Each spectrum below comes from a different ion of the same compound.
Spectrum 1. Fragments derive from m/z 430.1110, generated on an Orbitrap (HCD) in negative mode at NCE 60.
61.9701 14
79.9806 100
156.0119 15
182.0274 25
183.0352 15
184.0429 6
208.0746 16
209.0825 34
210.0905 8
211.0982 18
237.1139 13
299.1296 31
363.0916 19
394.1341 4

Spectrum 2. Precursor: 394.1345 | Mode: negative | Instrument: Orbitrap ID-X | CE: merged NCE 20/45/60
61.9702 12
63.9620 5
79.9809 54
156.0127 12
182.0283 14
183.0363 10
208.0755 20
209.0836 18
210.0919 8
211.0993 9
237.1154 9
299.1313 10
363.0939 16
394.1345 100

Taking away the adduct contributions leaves 395.1416 from 430.1110 as [M+Cl]-, 395.1418 from 394.1345 as [M-H]-.
formula	C20H21N5O2S
fragments	from the [M-H]- precursor, 363.0939 C19H15N4O2S-; 209.0836 C12H9N4-; 182.0283 C8H8NO2S-; 156.0127 C6H6NO2S-; 79.9809 H2NO2S-
smiles	CC(Nc1nc(-c2cccnc2)nc2c1CCC2)c1cccc(S(N)(=O)=O)c1
